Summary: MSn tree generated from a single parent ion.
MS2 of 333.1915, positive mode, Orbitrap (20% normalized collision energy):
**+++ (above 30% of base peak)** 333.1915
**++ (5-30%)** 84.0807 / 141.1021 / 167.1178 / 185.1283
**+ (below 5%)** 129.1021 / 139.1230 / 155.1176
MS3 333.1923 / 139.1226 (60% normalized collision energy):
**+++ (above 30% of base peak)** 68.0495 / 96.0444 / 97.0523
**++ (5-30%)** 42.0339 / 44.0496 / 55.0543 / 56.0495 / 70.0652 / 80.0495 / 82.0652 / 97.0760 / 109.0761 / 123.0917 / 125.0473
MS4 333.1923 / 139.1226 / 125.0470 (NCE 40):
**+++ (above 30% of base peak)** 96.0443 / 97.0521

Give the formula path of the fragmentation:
C17H25N4O3+, minus C9H10N2O3 gives C8H15N2+
Which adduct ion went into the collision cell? [M+H]+. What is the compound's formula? C17H24N4O3. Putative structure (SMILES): COc1cncc(C(=O)NC2CN(C3CCCN(C)C3=O)C2)c1C.
